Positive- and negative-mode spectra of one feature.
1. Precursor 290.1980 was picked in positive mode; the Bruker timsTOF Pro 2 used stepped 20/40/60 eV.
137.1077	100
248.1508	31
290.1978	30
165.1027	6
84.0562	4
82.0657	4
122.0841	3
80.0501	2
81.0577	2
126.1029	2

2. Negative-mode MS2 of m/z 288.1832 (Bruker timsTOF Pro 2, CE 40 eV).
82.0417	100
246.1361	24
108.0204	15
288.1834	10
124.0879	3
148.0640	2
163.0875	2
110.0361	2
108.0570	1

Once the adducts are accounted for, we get 289.1907 from 290.1980 as [M+H]+, 289.1905 from 288.1832 as [M-H]-.
formula	C15H23N5O
fragments	from the [M+H]+ precursor, 248.1508 C12H18N5O+; 165.1027 C9H13N2O+; 137.1077 C8H13N2+; 84.0562 C3H6N3+
smiles	Cc1nn(C)c(C)c1C(C)C(=O)Nc1ccnn1C(C)C
